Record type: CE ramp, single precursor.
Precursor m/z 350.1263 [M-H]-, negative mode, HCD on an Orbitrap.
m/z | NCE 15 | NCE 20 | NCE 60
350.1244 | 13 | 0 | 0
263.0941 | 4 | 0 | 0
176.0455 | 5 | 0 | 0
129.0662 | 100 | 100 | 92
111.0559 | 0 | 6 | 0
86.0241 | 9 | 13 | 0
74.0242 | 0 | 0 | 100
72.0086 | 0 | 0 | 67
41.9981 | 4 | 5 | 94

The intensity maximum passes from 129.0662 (C5H9N2O2-) at low energy to 74.0242 (C2H4NO2-) at high energy.
Formula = C17H22ClN3O3
Smiles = c1cc(C2(CNC(=O)N3CCOC(C(N)=O)C3)CCC2)ccc1Cl
